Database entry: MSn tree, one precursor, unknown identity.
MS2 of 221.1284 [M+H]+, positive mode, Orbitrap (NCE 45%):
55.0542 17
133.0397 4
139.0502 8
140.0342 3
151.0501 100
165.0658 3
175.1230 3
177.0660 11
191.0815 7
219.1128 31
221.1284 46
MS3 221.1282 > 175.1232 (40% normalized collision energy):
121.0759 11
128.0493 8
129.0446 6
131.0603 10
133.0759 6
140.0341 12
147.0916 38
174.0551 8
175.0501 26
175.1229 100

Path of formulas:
C12H17N2O2+ -(CH2O2)-> C11H15N2+
1. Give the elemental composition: C12H16N2O2
2. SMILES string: CC1CCN(c2ccc(C(=O)O)cn2)CC1
